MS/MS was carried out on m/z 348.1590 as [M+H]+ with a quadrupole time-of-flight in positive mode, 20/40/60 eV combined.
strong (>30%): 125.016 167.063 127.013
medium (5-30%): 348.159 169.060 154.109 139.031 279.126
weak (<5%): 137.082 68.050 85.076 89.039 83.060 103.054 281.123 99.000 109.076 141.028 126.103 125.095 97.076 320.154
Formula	C17H22ClN5O
Smiles	CC(C)(Cc1cccc(Cl)c1)C(=O)N1CC(N)C(n2ccnn2)C1
